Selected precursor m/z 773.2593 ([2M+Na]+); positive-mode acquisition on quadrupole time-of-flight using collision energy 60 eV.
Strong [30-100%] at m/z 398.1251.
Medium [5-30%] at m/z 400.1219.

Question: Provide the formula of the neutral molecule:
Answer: C19H22ClN3O3
